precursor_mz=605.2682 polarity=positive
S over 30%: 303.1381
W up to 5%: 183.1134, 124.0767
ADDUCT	[2M+H]+
FORMULA	C13H22N2O4S
SMILES	CC(C)(C)S(=O)(=O)CC(=O)NC1CC(=O)N(C2CC2)C1
NAME	N-(1-cyclopropyl-5-oxopyrrolidin-3-yl)-2-(2-methylpropane-2-sulfonyl)acetamide
INSTRUMENT	Bruker timsTOF Pro 2
COLLISION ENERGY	20 eV
CCS	225.5
